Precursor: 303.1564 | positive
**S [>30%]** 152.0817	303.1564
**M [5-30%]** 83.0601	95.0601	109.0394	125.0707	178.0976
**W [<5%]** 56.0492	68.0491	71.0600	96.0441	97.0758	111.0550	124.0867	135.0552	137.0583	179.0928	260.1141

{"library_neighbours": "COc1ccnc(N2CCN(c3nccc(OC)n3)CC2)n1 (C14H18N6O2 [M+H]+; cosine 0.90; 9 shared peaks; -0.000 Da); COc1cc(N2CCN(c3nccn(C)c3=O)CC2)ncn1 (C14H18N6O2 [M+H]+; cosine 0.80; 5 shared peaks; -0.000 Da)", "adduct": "[M+H]+", "candidate_formulas": "C14H18N6O2 (0.0 ppm), C11H22ClF3N4 (+2.0 ppm), C9H19ClN10 (+2.8 ppm); 14 CHNOPSFCl formulas within 5 ppm", "formula": "C14H18N6O2", "fragments": "178.0976 C9H12N3O+, 152.0817 C7H10N3O+, 124.0867 C6H10N3+, 109.0394 C5H5N2O+, 83.0601 C4H7N2+", "smiles": "COc1ccnc(N2CCN(c3nccn(C)c3=O)CC2)n1", "name": "3-[4-(4-methoxypyrimidin-2-yl)piperazin-1-yl]-1-methyl-1,2-dihydropyrazin-2-one", "instrument": "Orbitrap ID-X", "collision_energy": "NCE 20/30/60 merged"}
